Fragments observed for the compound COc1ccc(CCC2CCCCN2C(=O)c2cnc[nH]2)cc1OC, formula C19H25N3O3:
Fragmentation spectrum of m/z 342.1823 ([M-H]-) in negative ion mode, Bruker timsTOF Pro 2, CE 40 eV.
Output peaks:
94.0174: 58 C4H2N2O-
121.0287: 23 C7H5O2-
134.0367: 88 C6H4N3O-
147.0443: 4 C9H7O2-
149.0607: 100 C9H9O2-
161.0595: 4
175.0759: 3 C11H11O2-
176.0825: 51 C9H10N3O-
177.0900: 17
190.0988: 5 C10H12N3O-
202.1229: 3 C13H16NO-
218.1198: 24 C13H16NO2-
266.1307: 3 C16H16N3O-
294.1254: 17 C17H16N3O2-
309.1502: 7 C18H19N3O2-
312.1359: 5 C17H18N3O3-
324.1733: 10 C19H22N3O2-
326.1519: 4 C18H20N3O3-
327.1595: 56 C18H21N3O3-
342.1816: 49 C19H24N3O3-
